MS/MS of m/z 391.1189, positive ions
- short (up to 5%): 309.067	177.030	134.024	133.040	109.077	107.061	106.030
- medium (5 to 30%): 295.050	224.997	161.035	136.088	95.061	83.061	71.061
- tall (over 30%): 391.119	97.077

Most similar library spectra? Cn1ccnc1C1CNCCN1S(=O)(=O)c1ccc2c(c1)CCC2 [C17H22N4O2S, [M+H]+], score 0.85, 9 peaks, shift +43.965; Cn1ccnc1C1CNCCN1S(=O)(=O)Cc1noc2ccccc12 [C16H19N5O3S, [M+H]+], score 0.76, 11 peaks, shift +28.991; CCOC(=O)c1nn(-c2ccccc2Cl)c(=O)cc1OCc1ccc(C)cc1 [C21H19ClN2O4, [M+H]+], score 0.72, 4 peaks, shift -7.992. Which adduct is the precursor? [M+H]+. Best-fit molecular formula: C16H18N6O4S. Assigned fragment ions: 295.050 C11H11N4O4S+; 224.997 C8H5N2O4S+; 161.035 C8H5N2O2+; 136.088 C7H10N3+; 97.077 C5H9N2+; 95.061 C5H7N2+; 83.061 C4H7N2+; 71.061 C3H7N2+. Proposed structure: Cn1ccnc1C1CNCCN1S(=O)(=O)c1ccc2[nH]c(=O)[nH]c(=O)c2c1. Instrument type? Bruker timsTOF Pro 2. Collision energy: 20/40/60 eV combined. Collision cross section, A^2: 188.0.
